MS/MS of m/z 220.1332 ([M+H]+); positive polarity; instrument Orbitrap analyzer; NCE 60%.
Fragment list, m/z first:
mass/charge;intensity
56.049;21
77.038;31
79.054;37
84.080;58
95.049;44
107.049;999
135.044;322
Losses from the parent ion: C5H11N (piperidine) to 135.044
Which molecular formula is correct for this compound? C13H17NO2
Structure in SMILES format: O=C(O)c1ccc(CN2CCCCC2)cc1
Common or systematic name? 4-(piperidin-1-ylmethyl)benzoic acid
